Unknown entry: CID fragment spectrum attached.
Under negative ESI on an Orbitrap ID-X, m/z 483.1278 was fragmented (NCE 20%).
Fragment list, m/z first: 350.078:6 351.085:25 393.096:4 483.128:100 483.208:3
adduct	[M-H]-
formula	C25H24O10
smiles	COc1c(-c2ccc(O)cc2)cc(OC)c2c1oc1cc(O)c(OC3OC(CO)C(O)C3O)cc12
